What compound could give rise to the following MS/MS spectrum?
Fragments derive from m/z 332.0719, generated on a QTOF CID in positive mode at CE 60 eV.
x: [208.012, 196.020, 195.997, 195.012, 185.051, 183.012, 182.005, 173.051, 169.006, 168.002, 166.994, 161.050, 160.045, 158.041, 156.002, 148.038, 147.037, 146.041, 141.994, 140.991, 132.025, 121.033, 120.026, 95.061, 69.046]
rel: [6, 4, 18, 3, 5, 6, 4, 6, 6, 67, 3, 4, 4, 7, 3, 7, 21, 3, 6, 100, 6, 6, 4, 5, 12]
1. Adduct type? [M+H]+
2. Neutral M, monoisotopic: 331.0636
3. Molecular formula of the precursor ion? C15H12ClFN5O+
4. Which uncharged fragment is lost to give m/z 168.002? C7H8N4O
5. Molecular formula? C15H11ClFN5O
6. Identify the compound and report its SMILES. c1(F)ccc2[nH]c(-c3nc(C(C)n4ccnc4)no3)c(Cl)c2c1
